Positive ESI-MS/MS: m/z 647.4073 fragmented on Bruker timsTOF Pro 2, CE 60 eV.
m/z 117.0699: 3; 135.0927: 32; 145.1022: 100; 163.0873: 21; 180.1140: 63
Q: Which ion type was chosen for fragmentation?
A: [2M+H]+
Q: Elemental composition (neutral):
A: C20H25N3O
Q: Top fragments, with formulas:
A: 180.1140 C9H14N3O+; 163.0873 C9H11N2O+; 145.1022 C11H13+; 135.0927 C8H11N2+; 117.0699 C9H9+
Q: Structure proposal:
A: CC1(C)CC(NC(=O)Cc2n[nH]c3c2CCCC3)c2ccccc21
